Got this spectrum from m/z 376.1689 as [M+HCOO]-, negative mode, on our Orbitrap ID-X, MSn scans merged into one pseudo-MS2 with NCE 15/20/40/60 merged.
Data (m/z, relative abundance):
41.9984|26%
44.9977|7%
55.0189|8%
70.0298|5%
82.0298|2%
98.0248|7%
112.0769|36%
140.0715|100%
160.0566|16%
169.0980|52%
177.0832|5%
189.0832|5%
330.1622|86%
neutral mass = 331.1696
neutral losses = CH2O2 (formic acid from the adduct) to 330.1622
formula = C18H22FN3O2
smiles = CC(C)NC(=O)C1CC(=O)N(CCc2c[nH]c3ccc(F)cc23)C1
